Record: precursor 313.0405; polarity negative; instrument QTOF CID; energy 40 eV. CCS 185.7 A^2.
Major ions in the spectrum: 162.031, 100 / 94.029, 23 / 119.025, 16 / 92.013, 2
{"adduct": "[M-H]-", "precursor_ion": "C14H9N4O3S-", "formula": "C14H10N4O3S", "rdbe": "12", "smiles": "O=C(Nc1nnc(C=Cc2ccco2)s1)c1cncc(O)c1"}
